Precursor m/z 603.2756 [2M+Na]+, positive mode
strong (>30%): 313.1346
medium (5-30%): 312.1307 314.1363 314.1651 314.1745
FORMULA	C16H19FN2O2
INSTRUMENT	Bruker timsTOF Pro 2
COLLISION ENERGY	20 eV
CCS	287.7
